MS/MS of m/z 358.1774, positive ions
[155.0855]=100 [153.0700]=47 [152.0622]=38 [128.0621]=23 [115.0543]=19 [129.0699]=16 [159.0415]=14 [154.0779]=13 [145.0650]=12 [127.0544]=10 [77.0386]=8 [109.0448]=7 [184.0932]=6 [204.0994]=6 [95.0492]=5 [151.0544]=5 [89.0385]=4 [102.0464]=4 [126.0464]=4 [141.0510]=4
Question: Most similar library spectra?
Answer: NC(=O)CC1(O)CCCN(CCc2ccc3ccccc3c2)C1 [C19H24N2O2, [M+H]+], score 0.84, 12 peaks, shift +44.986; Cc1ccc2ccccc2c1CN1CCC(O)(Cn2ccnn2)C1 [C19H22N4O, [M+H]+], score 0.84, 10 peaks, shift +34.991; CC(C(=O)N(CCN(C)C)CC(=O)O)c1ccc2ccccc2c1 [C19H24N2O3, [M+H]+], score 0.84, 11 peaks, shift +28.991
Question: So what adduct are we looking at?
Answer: [M+H]+
Question: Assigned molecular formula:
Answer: C22H22F3N
Question: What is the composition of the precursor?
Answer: C22H23F3N+
Question: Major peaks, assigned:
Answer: 159.0415 C8H6F3+; 155.0855 C12H11+; 154.0779 C12H10+; 153.0700 C12H9+; 152.0622 C12H8+; 129.0699 C10H9+; 128.0621 C10H8+; 115.0543 C9H7+
Question: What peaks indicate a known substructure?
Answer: 77.0386 = phenyl
Question: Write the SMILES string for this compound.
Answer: CC(NCCCc1cccc(C(F)(F)F)c1)c1cccc2ccccc12
Question: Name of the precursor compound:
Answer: Cinacalcet
Question: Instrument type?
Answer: Orbitrap ID-X, MSn scans merged into one pseudo-MS2
Question: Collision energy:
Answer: stepped or merged NCE 15/20/40/60
